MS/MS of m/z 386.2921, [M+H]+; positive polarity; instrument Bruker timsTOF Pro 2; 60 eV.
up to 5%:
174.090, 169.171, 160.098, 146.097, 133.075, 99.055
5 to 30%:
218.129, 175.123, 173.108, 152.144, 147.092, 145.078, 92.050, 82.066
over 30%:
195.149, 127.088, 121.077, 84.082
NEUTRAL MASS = 385.2842
PRECURSOR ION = C22H36N5O+
FRAGMENTS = 127.088 C6H11N2O+, 121.077 C7H9N2+, 84.082 C5H10N+
DIAGNOSTIC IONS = 84.082 = tetrahydropyridinium (piperidine type)
FORMULA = C22H35N5O
RDBE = 8
GROUPS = tertiary amine; aniline nitrogen; urea; pyridine; piperidine
SMILES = Cc1ccc(N2CCC(NC(=O)NC3CCN(C4CCCC4)CC3)CC2)nc1
